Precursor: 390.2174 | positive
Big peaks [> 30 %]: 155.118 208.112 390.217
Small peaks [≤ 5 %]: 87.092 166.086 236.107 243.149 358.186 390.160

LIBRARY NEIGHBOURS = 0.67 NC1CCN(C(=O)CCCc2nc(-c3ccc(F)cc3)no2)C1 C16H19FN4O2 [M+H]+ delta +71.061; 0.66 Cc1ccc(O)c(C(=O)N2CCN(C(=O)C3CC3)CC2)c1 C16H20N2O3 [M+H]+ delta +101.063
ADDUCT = [M+H]+
NEUTRAL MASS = 389.2103
FORMULA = C24H27N3O2
FRAGMENTS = 236.107 C16H14NO+, 208.112 C15H14N+, 166.086 C9H12NO2+, 155.118 C8H15N2O+, 87.092 C4H11N2+
RDBE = 13
SMILES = O=C(C1CC1)N1CCN(C(=O)C(c2ccccc2)N2CCc3ccccc32)CC1
INSTRUMENT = Orbitrap ID-X
COLLISION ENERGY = NCE 20%
